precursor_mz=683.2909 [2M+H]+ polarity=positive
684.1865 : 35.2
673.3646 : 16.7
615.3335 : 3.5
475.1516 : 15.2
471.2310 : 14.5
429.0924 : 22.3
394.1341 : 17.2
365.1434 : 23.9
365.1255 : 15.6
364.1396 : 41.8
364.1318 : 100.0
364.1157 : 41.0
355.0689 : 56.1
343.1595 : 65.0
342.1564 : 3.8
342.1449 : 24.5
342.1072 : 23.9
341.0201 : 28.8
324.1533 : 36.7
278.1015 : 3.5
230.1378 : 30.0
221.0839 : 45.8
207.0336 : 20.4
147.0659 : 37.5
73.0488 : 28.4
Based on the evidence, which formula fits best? C20H20FNO3
Instrument: Bruker timsTOF Pro 2
Collision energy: 20/40/60 eV combined
CCS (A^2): 239.8
